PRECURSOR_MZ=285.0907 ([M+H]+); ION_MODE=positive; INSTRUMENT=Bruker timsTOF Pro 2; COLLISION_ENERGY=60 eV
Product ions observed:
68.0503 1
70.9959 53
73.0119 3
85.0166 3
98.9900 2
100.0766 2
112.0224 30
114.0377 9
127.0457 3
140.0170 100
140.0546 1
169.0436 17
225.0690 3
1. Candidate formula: C12H16N2O4S
2. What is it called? 1-(2,4-dimethyl-1,3-thiazole-5-carbonyl)-3-methoxypyrrolidine-3-carboxylic acid
3. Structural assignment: c1(C(=O)N2CCC(OC)(C(=O)O)C2)sc(C)nc1C
